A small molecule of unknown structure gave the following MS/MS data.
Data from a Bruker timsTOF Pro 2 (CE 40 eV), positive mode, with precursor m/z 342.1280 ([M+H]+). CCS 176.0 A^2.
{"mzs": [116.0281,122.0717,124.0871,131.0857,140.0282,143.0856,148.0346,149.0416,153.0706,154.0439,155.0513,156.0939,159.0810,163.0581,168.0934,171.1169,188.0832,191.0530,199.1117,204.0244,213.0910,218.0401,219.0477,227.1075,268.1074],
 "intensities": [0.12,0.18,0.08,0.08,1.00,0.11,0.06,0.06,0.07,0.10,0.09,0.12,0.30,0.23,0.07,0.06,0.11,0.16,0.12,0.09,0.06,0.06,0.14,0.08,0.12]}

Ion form [M+H]+; neutral M computed as 342.1280 - 1.0073 = 341.1207.
Formula: C18H19N3O2S, +2.7 ppm, RDBE 11 (one of 67 candidates at 10 ppm).
Reading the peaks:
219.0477 C12H11O2S+, loss of C6H9N3
191.0530 C11H11OS+, loss of C7H9N3O
163.0581 C10H11S+, loss of C8H9N3O2
159.0810 C11H11O+, loss of C7H9N3OS
140.0282 C5H6N3S+, loss of C13H14O2
122.0717 C6H8N3+, loss of C12H12O2S
116.0281 C3H6N3S+, loss of C15H14O2
Each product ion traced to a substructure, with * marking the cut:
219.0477 *SCc1cc(=O)oc2cc(C)c(C)cc12
122.0717 *c1nnc(C)n1CC=C
116.0281 *Sc1nnc(C)n1*
Formula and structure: C18H19N3O2S; C(C=C)n1c(C)nnc1SCc1cc(=O)oc2cc(C)c(C)cc12
